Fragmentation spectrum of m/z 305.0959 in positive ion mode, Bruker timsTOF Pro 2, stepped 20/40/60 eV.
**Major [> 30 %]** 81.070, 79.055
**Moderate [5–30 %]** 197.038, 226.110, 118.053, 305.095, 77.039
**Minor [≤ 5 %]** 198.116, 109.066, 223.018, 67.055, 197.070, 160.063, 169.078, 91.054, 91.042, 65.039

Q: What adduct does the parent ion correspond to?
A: [M+H-H2O]+
Q: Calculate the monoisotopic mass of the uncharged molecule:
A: 322.0987
Q: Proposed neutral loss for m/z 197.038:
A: C7H8O
Q: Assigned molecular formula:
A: C15H18N2O4S
Q: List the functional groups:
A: alcohol, benzene ring
Q: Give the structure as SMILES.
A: O=S(C)(=O)c1ccc(-c2noc(CC3(O)CCCC3)n2)cc1
